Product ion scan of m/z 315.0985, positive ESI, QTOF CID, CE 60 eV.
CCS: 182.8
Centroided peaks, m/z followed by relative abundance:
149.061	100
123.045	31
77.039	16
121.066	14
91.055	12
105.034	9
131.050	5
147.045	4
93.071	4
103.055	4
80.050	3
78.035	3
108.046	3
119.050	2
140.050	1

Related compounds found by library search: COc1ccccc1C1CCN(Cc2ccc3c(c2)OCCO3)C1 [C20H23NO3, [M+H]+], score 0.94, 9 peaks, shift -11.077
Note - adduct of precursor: [M+H]+
Formula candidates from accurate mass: C10H20Cl2N4O3 (-0.1 ppm), C11H17F3N2O3S (+0.1 ppm), C11H15ClF4N4 (-2.9 ppm), C16H14N2O5 (+3.0 ppm), C11H20FO7P (-5.9 ppm); 61 CHNOPSFCl formulas within 10 ppm
Which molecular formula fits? C16H14N2O5
Count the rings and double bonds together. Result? 11
What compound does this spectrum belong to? 5-{[(2,3-dihydro-1,4-benzodioxin-6-yl)methyl]carbamoyl}pyridine-2-carboxylic acid
What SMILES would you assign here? O=C(NCc1ccc2c(c1)OCCO2)c1ccc(C(=O)O)nc1
